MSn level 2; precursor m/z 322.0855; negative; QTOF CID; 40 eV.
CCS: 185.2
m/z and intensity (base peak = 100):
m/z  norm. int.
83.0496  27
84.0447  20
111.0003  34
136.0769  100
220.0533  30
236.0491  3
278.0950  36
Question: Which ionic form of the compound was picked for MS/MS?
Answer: [M-H]-
Question: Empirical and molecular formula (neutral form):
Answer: C16H18ClNO4
Question: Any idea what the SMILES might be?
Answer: O=C(O)C1CC1C(=O)NC1(c2ccc(Cl)cc2)CCOCC1
